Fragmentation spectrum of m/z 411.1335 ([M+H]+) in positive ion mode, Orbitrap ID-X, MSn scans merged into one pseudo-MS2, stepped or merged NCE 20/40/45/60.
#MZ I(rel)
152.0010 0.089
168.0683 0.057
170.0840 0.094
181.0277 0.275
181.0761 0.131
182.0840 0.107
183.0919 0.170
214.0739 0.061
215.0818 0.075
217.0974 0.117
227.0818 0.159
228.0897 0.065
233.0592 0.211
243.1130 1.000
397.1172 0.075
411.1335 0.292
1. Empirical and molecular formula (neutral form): C20H19ClN6O2
2. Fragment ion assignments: 243.1130 C14H15N2O2+, 233.0592 C11H10ClN4+, 181.0277 C7H6ClN4+
3. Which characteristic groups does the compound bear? ester, methoxy, benzene ring, piperidine, imidazole, pyrimidine, aryl chloride
4. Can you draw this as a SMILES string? COC(=O)c1ccc2nc(C3CCN(c4ncnc5[nH]cc(Cl)c45)CC3)[nH]c2c1
